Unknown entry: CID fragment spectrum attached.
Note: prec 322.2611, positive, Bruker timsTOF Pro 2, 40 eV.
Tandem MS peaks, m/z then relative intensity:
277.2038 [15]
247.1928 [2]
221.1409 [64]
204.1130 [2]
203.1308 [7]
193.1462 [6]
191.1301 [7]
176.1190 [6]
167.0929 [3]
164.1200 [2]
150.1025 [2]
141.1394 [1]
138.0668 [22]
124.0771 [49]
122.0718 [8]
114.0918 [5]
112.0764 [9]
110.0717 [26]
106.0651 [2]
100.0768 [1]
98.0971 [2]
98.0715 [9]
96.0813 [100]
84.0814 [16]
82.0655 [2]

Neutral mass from [M+H]+: 322.2611 - 1.0073 = 321.2538 Da.
The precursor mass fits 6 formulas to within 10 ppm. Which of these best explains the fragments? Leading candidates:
C14H32FN5O2 -0.6 ppm, 21%
C15H36N3O2P -2.1 ppm, 7%
C17H31N5O +3.0 ppm, 82%
C14H35N5OS -7.5 ppm, 7%
We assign C17H31N5O, which fits the MS/MS peaks best (+3.0 ppm; RDBE = 5).
Fragment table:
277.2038 C15H25N4O+, loss of dimethylamine or ethylamine (C2H7N)
221.1409 C11H17N4O+, loss of C6H15N
138.0668 C6H8N3O+, loss of C11H24N2
124.0771 C7H10NO+, loss of C10H22N4
110.0717 C5H8N3+, loss of C12H24N2O
96.0813 C6H10N+, loss of C11H22N4O
84.0814 C5H10N+, loss of C12H22N4O; tetrahydropyridinium (piperidine type)
Q: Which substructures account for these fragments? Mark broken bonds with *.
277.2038 *C1CCCN(CC(=O)Nc2cc(C)nn2C(C)(C)C)C1
138.0668 *CC(=O)Nc1cc(C)nn1*
124.0771 *C(=O)CN1CCCC(*)C1
96.0813 *CN1CCCC(*)C1
The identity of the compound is Cc1cc(NC(=O)CN2CCCC(N(C)C)C2)n(C(C)(C)C)n1, formula C17H31N5O.
